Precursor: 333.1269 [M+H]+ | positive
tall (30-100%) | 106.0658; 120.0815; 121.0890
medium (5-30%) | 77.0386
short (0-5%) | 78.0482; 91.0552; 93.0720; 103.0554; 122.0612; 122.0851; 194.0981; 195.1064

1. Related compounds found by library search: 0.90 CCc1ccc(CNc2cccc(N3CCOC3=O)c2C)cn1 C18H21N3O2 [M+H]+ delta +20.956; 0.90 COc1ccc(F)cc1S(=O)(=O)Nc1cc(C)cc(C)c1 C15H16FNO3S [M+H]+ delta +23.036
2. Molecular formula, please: C17H20N2O3S
3. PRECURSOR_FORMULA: C17H21N2O3S+
4. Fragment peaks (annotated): 121.0890 C8H11N+; 120.0815 C8H10N+; 106.0658 C7H8N+
5. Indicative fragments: 77.0386 = phenyl
6. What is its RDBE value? 9
7. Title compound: N-{5-[(2,4-dimethylphenyl)sulfamoyl]-2-methylphenyl}acetamide
8. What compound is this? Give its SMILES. c1(C)ccc(S(=O)(=O)Nc2ccc(C)cc2C)cc1NC(C)=O
9. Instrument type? Bruker timsTOF Pro 2
10. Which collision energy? 60 eV
11. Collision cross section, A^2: 168.4
